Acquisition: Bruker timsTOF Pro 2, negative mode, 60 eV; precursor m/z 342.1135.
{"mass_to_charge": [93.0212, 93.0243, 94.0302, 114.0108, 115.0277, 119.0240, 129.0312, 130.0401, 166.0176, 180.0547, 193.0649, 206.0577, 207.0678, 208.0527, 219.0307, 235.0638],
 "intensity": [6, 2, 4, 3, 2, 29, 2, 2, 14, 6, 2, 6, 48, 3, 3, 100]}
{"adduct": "[M-H]-", "candidate_formulas": "C14H18F5NO3 (+0.3 ppm), C17H18ClN5O (+2.3 ppm), C9H19ClF5N5O (+2.8 ppm), C16H18N5O2P (+2.8 ppm); 66 CHNOPSFCl formulas within 10 ppm", "formula": "C17H18ClN5O", "fragments": "207.0678 C12H7N4-, 166.0176 C7H5ClN3-, 119.0240 C6H3N2O-, 94.0302 C5H4NO-", "smiles": "N#Cc1c(NCc2cc(OC3CCNC3)ccn2)ncc(Cl)c1C", "name": "5-chloro-4-methyl-2-({[4-(pyrrolidin-3-yloxy)pyridin-2-yl]methyl}amino)pyridine-3-carbonitrile"}
